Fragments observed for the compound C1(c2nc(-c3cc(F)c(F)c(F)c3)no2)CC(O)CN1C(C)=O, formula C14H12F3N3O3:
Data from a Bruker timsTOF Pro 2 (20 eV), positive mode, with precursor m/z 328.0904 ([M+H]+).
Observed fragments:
**30-100%** 86.0602, 128.0711, 328.0907, 286.0804
**5-30%** 68.0497
CCS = 168.5
